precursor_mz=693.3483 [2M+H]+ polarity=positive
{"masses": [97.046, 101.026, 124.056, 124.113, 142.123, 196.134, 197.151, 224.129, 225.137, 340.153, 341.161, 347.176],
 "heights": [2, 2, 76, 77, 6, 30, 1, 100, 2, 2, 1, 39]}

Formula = C19H23FN2O3
Smiles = C1(O)(C2CCN(C(=O)C3CC(=O)N(c4ccc(F)cc4)C3)CC2)CC1
Instrument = Bruker timsTOF Pro 2
Collision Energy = 60 eV
Ccs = 260.0
